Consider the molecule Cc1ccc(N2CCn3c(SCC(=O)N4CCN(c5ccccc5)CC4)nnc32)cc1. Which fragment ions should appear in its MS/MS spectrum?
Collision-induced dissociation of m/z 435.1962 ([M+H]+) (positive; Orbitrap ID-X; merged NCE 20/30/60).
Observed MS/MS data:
132.0807 3.9; 158.0838 5.7; 159.0916 3.4; 162.0372 13.0; 174.0372 3.5
175.0325 2.5; 201.1135 3.6; 203.0638 34.8; 245.0855 2.3; 273.0806 100.0
435.1961 26.5
